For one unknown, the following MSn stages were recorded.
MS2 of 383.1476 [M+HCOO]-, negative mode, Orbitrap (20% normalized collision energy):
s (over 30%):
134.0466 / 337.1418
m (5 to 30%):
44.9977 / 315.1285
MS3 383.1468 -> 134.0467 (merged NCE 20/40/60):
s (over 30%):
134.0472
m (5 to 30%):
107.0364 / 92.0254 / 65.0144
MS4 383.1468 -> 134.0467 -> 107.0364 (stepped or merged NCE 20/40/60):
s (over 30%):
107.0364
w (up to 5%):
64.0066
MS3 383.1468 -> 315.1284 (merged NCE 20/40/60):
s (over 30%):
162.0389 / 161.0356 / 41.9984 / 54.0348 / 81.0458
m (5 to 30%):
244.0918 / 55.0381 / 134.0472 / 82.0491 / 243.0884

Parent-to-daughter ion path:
C18H19N6O4- -(C13H15NO4)-> C5H4N5- -(CHN)-> C4H3N4-
1. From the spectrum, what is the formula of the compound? C17H18N6O2
2. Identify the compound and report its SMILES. c1nc(N)c2ncn(CCC(=O)NC3COc4ccccc4C3)c2n1
